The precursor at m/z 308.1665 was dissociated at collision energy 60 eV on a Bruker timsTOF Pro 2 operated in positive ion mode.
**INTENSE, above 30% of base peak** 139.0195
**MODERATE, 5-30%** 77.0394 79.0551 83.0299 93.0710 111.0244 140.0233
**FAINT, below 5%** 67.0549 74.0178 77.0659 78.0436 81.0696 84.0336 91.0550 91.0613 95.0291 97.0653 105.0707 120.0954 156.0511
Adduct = [M+H]+
Neutral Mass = 307.1584
Formula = C17H22FNO3
Rdbe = 7
Smiles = O=C(NC1CCOC2(CCCCC2)C1)c1ccc(O)cc1F
